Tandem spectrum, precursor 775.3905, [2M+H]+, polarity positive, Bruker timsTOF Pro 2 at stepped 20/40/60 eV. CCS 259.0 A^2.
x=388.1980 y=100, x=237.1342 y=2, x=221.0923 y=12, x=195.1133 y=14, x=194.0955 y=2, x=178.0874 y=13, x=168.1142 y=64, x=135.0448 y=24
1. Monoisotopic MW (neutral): 387.1907
2. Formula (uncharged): C19H25N5O4
3. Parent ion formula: C38H51N10O8+
4. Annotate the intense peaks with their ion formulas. 388.1980 C19H26N5O4+, 168.1142 C8H14N3O+, 135.0448 C8H7O2+
5. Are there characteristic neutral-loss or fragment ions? 135.0448 = methylenedioxybenzyl or methoxybenzoyl
6. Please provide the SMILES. COc1cccc(C(=O)NCCNC(=O)Nc2cnn(CC3CCCO3)c2)c1
